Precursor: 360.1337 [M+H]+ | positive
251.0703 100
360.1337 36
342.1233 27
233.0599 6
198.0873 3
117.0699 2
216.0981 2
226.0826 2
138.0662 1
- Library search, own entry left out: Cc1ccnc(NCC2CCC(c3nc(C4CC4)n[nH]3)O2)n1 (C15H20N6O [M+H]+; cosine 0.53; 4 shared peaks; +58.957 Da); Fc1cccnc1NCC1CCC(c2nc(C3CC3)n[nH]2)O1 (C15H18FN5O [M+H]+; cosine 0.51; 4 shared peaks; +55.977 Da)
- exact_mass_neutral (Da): 359.1270
- Formula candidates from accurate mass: C13H18F5N3O3 (-1.1 ppm), C12H23ClFN3O6 (+1.3 ppm), C21H17N3O3 (-1.6 ppm), C14H23ClN5O2P (-3.8 ppm); 43 CHNOPSFCl formulas within 5 ppm
- From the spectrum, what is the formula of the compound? C21H17N3O3
- Losses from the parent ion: H2O (water) to 342.1233
- Report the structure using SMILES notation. O=C(NCc1ncccn1)c1ccc2c(c1)CC(c1ccccc1)OC2=O
- Instrument: Orbitrap ID-X
- Which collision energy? 20% (normalized)
